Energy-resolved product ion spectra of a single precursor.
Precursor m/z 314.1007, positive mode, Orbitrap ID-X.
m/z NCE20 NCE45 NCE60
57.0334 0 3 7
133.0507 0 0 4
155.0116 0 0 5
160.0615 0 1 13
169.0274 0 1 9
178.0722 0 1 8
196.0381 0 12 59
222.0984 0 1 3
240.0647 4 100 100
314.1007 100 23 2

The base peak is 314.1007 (C12H17ClN5O3+) when the collision energy is low and 240.0647 (C9H11ClN5O+) when it is high.
adduct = [M+H]+
formula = C12H16ClN5O3
smiles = Clc1ncn(CC(O)CO)c2nc(N3CCOCC3)nc1-2
name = 3-[6-chloro-8-(4-morpholinyl)-3H-purin-3-yl]-1,2-propanediol
